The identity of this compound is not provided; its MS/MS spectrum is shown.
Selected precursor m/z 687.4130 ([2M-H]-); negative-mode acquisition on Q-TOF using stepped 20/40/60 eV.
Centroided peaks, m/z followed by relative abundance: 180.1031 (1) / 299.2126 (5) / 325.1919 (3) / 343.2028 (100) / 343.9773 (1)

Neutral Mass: 344.2100
Precursor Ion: C40H55N4O6-
Fragments: 343.2028 C20H27N2O3-, 325.1919 C20H25N2O2-, 299.2126 C19H27N2O-
Formula: C20H28N2O3
Rdbe: 8
Groups: carboxylic acid; amide; tertiary amine; benzene ring; pyrrolidine
Smiles: N1(CC(=O)NCCCc2ccccc2)C(C(=O)O)CC2CCCCC21
